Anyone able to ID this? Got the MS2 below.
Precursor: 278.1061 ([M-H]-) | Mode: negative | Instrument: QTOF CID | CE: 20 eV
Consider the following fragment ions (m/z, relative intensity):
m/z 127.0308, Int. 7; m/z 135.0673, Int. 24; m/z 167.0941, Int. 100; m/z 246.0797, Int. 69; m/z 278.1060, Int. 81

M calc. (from [M-H]-): 278.1061 + 1.0073 = 279.1134 Da
Of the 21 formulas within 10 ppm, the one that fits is C12H14FN5O2 (+0.8 ppm, RDBE 8).
Main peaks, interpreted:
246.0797 C11H9FN5O-, loss of methanol (CH4O)
167.0941 C7H11N4O-, loss of C5H2FNO
135.0673 C6H7N4-, loss of C6H6FNO2
127.0308 C5H4FN2O-, loss of C7H9N3O
Candidate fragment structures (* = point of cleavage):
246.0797 *C1CN(C(=O)c2cc(F)c[nH]2)CC1c1c[nH]nn1
167.0941 *N1CC(OC)C(c2c[nH]nn2)C1
135.0673 *C1CN(*)CC1c1c[nH]nn1
127.0308 *N(*)C(=O)c1cc(F)c[nH]1
Record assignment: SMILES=c1c(F)c[nH]c1C(=O)N1CC(OC)C(c2c[nH]nn2)C1; formula=C12H14FN5O2
Note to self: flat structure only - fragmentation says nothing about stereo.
